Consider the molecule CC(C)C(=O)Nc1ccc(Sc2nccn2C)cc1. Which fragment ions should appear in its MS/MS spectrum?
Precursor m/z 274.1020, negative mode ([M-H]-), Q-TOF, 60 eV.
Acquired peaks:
113.019 2 / 122.007 38 / 123.015 6 / 150.003 100
